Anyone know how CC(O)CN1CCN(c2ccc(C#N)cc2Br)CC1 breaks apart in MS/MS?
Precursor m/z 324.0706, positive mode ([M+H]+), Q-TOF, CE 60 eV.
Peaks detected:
| m/z | rel. int. | ion |
|---|---|---|
| 116.050 | 18 |  |
| 142.053 | 13 | C9H6N2+ |
| 143.061 | 100 | C9H7N2+ |
| 155.062 | 21 | C10H7N2+ |
| 179.945 | 48 | C7H3BrN+ |
| 206.956 | 54 | C8H4BrN2+ |
| 207.953 | 38 |  |
| 222.987 | 12 | C9H8BrN2+ |
CCS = 171.1
